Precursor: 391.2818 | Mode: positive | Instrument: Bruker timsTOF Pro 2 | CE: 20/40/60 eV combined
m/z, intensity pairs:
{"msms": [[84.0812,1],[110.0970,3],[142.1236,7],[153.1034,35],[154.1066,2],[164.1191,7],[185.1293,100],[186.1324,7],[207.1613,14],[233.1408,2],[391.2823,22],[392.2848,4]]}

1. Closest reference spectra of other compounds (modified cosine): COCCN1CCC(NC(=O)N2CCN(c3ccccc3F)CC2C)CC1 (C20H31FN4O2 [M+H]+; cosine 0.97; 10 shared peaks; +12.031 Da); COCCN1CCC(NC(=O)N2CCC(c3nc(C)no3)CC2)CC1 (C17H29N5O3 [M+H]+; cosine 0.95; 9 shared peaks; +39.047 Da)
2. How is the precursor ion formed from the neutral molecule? [M+H]+
3. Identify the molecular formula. C20H34N6O2
4. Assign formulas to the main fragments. 207.1613 C11H19N4+; 185.1293 C9H17N2O2+; 164.1191 C9H14N3+; 153.1034 C8H13N2O+; 142.1236 C8H16NO+; 110.0970 C7H12N+
5. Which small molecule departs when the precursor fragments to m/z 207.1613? C9H16N2O2
6. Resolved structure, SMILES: COCCN1CCC(NC(=O)N2CCN(c3nccc(C(C)C)n3)CC2)CC1
